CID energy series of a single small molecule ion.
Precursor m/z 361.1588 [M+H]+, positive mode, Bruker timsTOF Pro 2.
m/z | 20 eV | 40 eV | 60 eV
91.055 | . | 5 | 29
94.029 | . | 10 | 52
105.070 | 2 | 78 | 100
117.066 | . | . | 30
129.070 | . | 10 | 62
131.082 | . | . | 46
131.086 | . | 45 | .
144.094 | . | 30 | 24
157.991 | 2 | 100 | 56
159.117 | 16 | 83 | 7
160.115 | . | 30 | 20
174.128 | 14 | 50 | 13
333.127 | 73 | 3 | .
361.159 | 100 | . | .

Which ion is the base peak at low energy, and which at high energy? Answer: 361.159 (C19H25N2O3S+) and 105.070 (C8H9+), respectively.
{"fragments": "333.127 C17H21N2O3S+; 174.128 C12H16N+; 159.117 C12H15+; 157.991 C5H4NO3S+; 144.094 C11H12+; 131.086 C10H11+; 129.070 C10H9+; 105.070 C8H9+", "formula": "C19H24N2O3S", "smiles": "CCOc1ccncc1S(=O)(=O)N1CC(c2ccc(C)cc2)CC1C"}
